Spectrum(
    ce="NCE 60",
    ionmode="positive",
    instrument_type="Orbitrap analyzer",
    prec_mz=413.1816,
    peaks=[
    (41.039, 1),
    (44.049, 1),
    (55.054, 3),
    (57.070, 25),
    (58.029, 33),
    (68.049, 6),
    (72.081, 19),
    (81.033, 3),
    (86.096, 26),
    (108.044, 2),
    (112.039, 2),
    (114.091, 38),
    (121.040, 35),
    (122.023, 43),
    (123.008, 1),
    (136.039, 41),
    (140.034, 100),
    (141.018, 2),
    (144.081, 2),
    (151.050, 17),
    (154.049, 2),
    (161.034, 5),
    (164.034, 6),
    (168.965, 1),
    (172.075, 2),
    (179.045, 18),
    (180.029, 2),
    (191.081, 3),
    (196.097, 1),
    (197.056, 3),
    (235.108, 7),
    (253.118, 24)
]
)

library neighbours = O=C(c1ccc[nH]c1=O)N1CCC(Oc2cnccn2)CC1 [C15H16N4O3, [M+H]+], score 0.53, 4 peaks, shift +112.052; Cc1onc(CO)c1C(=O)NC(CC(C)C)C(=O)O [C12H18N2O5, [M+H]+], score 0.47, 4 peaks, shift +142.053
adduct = [M+H]+
neutral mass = 412.1747
candidate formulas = C21H24N4O5 (-0.8 ppm), C22H31ClFO2P (+2.2 ppm), C22H25FN4OS (+2.5 ppm), C24H23F3N2O (-4.7 ppm); 65 CHNOPSFCl formulas within 5 ppm
formula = C21H24N4O5
smiles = c1c(-c2noc(-c3cccn(CC(=O)NC(C)CC)c3=O)n2)ccc(OC)c1OC
name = N-(BUTAN-2-YL)-2-{3-[3-(3,4-DIMETHOXYPHENYL)-1,2,4-OXADIAZOL-5-YL]-2-OXO-1,2-DIHYDROPYRIDIN-1-YL}ACETAMIDE
